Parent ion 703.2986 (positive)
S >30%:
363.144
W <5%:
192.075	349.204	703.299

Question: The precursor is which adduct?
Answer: [2M+Na]+
Question: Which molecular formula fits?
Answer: C18H20N4O3
Question: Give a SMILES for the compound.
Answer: Cc1cc(C)c2cc(C(=O)N3CCOC(c4nnc(C)o4)C3)[nH]c2c1
Question: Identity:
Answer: 4,6-dimethyl-2-[2-(5-methyl-1,3,4-oxadiazol-2-yl)morpholine-4-carbonyl]-1H-indole
Question: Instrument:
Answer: Bruker timsTOF Pro 2
Question: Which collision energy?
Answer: stepped 20/40/60 eV
Question: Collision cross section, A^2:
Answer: 264.5
